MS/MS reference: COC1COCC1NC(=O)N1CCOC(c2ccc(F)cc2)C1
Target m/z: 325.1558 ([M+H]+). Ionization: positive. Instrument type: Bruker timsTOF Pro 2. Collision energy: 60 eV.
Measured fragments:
BEGIN PEAKS
70.0295,0.35
101.0392,0.35
103.0550,0.37
109.0455,1.00
121.0453,0.32
136.0560,0.32
137.0637,0.47
146.0434,0.70
END PEAKS
CCS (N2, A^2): 176.7
